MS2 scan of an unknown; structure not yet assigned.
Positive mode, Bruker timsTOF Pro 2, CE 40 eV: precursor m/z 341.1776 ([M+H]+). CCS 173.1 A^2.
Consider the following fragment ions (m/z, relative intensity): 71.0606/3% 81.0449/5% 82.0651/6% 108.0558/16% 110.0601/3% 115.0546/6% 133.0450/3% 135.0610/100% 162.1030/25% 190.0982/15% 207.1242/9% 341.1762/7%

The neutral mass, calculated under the [M+H]+ assumption, is 341.1776 - 1.0073 = 340.1703 Da.
43 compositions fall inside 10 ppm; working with C19H21FN4O (+1.1 ppm; RDBE 11).
Fragments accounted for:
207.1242 C10H15N4O+, loss of C9H7F
190.0982 C10H12N3O+, loss of C9H10FN
162.1030 C9H12N3+, loss of C10H10FNO
135.0610 C9H8F+, loss of C10H14N4O
108.0558 C5H6N3+, loss of C14H16FNO
Parts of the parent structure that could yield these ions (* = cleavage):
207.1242 *NC(=O)C1CCN(c2cnccn2)CC1
190.0982 *C(=O)C1CCN(c2cnccn2)CC1
162.1030 *C1CCN(c2cnccn2)CC1
135.0610 *C1CCc2ccc(F)cc21
This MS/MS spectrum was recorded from O=C(NC1CCc2ccc(F)cc21)C1CCN(c2cnccn2)CC1, which has the formula C19H21FN4O.
